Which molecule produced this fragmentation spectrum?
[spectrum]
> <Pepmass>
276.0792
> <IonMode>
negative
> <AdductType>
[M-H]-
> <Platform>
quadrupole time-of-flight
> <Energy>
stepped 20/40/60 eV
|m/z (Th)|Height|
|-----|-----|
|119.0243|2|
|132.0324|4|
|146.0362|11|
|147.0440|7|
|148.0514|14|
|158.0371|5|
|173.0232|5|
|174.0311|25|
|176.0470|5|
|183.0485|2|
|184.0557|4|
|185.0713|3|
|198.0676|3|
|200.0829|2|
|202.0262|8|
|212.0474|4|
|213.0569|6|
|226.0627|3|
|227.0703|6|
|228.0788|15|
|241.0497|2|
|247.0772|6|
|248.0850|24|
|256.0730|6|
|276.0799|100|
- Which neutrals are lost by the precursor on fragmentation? CO (carbon monoxide) to 248.0850
- MolecularFormula: C13H12FN3O3
- Identify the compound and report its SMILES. CC1(C(=O)Nc2nc3cc4c(cc3[nH]2)OCO4)CC1F
